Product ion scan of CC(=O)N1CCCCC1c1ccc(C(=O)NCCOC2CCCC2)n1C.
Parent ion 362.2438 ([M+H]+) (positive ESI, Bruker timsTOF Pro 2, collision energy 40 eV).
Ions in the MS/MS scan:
big peaks: m/z 84.082
mid-size peaks: m/z 108.044, 126.090, 233.131
small peaks: m/z 70.064, 152.070, 152.093, 233.123
Ion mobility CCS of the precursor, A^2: 194.6
